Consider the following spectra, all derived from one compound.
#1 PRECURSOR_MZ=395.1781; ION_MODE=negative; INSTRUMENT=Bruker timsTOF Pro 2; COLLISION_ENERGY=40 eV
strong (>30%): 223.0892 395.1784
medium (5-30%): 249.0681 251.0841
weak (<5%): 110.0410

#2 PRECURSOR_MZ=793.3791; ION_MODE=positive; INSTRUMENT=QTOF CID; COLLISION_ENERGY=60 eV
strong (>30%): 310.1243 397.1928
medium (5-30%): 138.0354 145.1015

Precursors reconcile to 396.1854 from 395.1781 as [M-H]-; 396.1859 from 793.3791 as [2M+H]+.
1. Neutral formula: C23H25FN2O3
2. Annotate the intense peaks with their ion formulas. from the [2M+H]+ precursor, 397.1928 C23H26FN2O3+; 310.1243 C19H17FNO2+; 145.1015 C11H13+; 138.0354 C7H5FNO+
3. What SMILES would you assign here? CC1(C(=O)Nc2ccc(C(=O)N3CCOCC3)c(F)c2)CCCc2ccccc21
